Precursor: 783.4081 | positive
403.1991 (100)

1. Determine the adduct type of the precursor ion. [2M+Na]+
2. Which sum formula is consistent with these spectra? C23H28N2O3
3. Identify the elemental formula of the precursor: C46H56N4NaO6+
4. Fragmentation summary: 403.1991 C23H28N2NaO3+
5. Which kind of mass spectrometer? Bruker timsTOF Pro 2
6. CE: 40 eV
7. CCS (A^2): 278.1
